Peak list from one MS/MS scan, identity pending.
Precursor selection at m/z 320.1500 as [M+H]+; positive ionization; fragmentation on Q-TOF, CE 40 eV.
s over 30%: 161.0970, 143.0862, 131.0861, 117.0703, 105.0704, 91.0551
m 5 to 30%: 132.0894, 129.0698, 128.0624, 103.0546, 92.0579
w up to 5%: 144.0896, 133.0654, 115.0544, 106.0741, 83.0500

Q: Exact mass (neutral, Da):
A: 319.1420
Q: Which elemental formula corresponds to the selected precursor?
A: C17H22NO5+
Q: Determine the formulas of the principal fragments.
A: 161.0970 C11H13O+, 143.0862 C11H11+, 131.0861 C10H11+, 105.0704 C8H9+, 91.0551 C7H7+
Q: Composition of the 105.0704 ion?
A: C8H9+
Q: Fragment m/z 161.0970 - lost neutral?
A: C6H9NO4
Q: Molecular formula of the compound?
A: C17H21NO5
Q: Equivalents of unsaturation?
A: 8
Q: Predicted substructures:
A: carboxylic acid; amide; benzene ring; morpholine
Q: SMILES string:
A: O=C(O)C1CN(C(=O)C2(c3ccccc3)CCOCC2)CCO1
